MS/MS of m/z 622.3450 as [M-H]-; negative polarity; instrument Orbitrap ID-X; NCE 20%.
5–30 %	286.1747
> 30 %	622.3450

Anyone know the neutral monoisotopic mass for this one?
623.3530
Formula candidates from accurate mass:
C26H53F4N5O3S2 (-0.5 ppm), C28H51F2N5O6S (-0.9 ppm), C30H49N5O9 (-1.2 ppm), C29H52F3N5O2S2 (+1.3 ppm), C31H53ClF3N3O2S (+3.8 ppm); 170 CHNOPSFCl formulas within 5 ppm
What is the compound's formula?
C30H49N5O9
Identify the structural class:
Peptidomimetics / Depsipeptides
Proper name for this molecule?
Destruxin D
Structure, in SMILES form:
C1(C(C)CC)NC(=O)C2CCCN2C(=O)C(CC(C)C(=O)O)OC(=O)CCNC(=O)C(C)N(C)C(=O)C(C(C)C)N(C)C1=O
Family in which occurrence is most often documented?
Clavicipitaceae
